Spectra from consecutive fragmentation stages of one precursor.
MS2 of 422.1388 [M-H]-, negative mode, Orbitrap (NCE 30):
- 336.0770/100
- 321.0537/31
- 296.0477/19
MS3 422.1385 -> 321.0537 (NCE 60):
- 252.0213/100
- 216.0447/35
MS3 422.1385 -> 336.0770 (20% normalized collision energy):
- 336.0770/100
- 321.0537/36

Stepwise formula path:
C22H21ClN5O2- -(C5H11NO)-> C17H10ClN4O-
1. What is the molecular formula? C22H22ClN5O2
2. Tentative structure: CCNC(=O)CC1N=C(c2ccc(Cl)cc2)c2cc(OC)ccc2-n2c(C)nnc21
